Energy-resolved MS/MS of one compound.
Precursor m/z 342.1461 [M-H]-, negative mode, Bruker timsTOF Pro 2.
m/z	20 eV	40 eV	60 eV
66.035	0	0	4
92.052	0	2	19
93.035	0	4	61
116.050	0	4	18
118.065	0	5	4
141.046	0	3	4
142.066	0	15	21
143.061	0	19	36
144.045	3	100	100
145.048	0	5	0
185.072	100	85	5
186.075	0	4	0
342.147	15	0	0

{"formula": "C18H21N3O4", "smiles": "COC1CCOCC1NC(=O)Nc1ccnc(Oc2ccccc2)c1"}
